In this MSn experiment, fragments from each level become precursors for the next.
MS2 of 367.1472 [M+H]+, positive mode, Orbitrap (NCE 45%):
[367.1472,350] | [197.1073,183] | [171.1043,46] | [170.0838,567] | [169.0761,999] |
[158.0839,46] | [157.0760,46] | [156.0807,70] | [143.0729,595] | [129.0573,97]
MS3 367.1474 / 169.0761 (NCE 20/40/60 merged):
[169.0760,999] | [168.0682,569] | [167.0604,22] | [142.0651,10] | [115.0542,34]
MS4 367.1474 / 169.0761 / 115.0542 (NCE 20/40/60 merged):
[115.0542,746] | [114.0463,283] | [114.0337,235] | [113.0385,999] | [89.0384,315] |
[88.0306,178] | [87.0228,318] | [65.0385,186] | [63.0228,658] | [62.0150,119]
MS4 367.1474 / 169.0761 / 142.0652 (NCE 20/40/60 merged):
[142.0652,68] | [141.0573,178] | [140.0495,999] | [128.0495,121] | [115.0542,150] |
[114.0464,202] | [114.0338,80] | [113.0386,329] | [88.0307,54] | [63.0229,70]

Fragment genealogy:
C21H23N2O2S+, minus C10H14O2S gives C11H9N2+, minus C2H2N2 gives C9H7+
C21H23N2O2S+, minus C10H14O2S gives C11H9N2+, minus CHN gives C10H8N+
1. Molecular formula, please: C21H22N2O2S
2. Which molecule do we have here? 3-(3,4-dimethylbenzenesulfonyl)-4-(pyrrolidin-1-yl)quinoline
3. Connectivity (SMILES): Cc1ccc(S(=O)(=O)c2cnc3ccccc3c2N2CCCC2)cc1C
